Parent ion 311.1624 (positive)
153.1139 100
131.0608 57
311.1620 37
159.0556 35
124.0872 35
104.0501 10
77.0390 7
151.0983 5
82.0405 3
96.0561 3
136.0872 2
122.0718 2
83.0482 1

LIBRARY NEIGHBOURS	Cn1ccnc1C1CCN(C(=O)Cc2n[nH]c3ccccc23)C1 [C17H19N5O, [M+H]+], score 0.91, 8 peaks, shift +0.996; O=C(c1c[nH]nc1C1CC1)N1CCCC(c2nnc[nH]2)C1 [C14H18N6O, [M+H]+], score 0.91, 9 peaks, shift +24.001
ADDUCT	[M+H]+
FORMULA	C16H18N6O
FRAGMENTS	159.0556 C9H7N2O+, 153.1139 C7H13N4+, 131.0608 C8H7N2+, 124.0872 C6H10N3+, 104.0501 C7H6N+
DIAGNOSTIC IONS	77.0390 = phenyl
GROUPS	amide, benzene ring, piperidine, pyrazole
NAME	2-(1H-indazol-3-yl)-1-[3-(4H-1,2,4-triazol-3-yl)piperidin-1-yl]ethan-1-one
SMILES	O=C(Cc1n[nH]c2ccccc12)N1CCCC(c2nnc[nH]2)C1
INSTRUMENT	Bruker timsTOF Pro 2
COLLISION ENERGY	20/40/60 eV combined
CCS	170.5
